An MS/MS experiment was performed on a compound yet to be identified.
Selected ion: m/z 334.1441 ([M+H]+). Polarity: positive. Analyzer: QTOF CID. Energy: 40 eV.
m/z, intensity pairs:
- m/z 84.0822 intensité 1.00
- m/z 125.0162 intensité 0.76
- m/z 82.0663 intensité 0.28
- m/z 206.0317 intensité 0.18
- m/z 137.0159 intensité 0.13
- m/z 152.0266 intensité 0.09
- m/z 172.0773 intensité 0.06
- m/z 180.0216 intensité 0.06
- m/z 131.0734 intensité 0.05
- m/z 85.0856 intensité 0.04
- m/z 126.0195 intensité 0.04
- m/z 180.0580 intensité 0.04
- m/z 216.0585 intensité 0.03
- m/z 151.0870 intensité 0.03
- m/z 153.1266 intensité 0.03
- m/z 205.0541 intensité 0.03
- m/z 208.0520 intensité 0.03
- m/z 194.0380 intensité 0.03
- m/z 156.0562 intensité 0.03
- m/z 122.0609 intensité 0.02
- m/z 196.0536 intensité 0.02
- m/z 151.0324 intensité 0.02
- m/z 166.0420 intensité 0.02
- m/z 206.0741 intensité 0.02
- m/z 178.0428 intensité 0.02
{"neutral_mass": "333.1356", "precursor_ion": "C16H21ClN5O+", "fragments": "180.0216 C9H7ClNO+, 152.0266 C8H7ClN+, 137.0159 C8H6Cl+, 131.0734 C9H9N+, 125.0162 C7H6Cl+, 84.0822 C5H10N+, 82.0663 C5H8N+", "diagnostic_ions": "125.0162 = chlorobenzyl, 84.0822 = tetrahydropyridinium (piperidine type)", "formula": "C16H20ClN5O", "rdbe": "9", "groups": "amide, secondary amine, benzene ring, piperidine, aryl chloride", "smiles": "c1(Cl)cccc(CN(C)C(=O)c2cn(C3CCNCC3)nn2)c1", "name": "N-[(3-chlorophenyl)methyl]-N-methyl-1-(piperidin-4-yl)-1H-1,2,3-triazole-4-carboxamide"}
